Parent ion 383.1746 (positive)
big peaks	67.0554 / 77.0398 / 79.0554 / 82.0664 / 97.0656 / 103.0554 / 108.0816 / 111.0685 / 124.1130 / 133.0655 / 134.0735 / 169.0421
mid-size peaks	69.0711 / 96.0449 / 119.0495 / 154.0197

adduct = [M+H]+
candidate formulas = C19H27ClN2O4 (+3.6 ppm), C10H23FN10O3S (+3.6 ppm), C23H21F3N2 (+4.3 ppm); 90 CHNOPSFCl formulas within 10 ppm
formula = C19H27ClN2O4
fragments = 169.0421 C9H10ClO+; 133.0655 C9H9O+; 124.1130 C8H14N+; 111.0685 C6H9NO+; 103.0554 C8H7+; 97.0656 C6H9O+; 79.0554 C6H7+; 77.0398 C6H5+
diagnostic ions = 77.0398 = phenyl
smiles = COc1ccc(CCNC(=O)N2CC(C)OC3(CCOCC3)C2)c(Cl)c1
instrument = Bruker timsTOF Pro 2
collision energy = 60 eV
ccs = 185.8
